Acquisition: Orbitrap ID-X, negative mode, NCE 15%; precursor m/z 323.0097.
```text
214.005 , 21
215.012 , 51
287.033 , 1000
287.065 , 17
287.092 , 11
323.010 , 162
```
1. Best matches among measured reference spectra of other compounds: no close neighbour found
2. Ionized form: [M-H]-
3. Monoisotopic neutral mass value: 324.0181
4. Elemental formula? C13H10Cl2N4O2
5. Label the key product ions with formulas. 287.033 C13H8ClN4O2-; 215.012 C10H4ClN4-
6. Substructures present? ester, nitrile, benzene ring, pyrazole, aryl chloride
7. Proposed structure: CCOC(=O)c1nn(-c2ccc(Cl)cc2Cl)c(N)c1C#N
8. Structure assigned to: ethyl 5-amino-4-cyano-1-(2,4-dichlorophenyl)-1H-pyrazole-3-carboxylate
